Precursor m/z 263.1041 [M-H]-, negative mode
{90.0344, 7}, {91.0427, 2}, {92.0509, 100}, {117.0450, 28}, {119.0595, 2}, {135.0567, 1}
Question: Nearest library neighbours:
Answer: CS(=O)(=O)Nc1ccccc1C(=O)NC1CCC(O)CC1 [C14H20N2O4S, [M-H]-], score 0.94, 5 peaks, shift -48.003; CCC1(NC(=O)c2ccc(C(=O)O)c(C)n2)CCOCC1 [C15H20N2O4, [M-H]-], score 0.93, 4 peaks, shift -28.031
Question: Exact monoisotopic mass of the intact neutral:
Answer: 264.1110
Question: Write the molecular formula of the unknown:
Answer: C13H16N2O4
Question: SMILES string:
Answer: Cc1nc(C(=O)NC2(C)CCOC2)ccc1C(=O)O
Question: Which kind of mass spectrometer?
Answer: Bruker timsTOF Pro 2
Question: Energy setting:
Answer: 60 eV
Question: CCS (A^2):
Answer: 170.1
